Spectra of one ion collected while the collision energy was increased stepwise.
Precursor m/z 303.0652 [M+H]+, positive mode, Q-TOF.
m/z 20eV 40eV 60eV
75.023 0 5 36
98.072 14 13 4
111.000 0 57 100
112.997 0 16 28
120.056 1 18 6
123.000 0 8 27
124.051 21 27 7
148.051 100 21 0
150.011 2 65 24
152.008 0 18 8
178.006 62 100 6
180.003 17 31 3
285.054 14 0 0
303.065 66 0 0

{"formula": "C14H11ClN4O2", "smiles": "Cn1ccc(NC(=O)c2cc(-c3cccc(Cl)c3)no2)n1"}
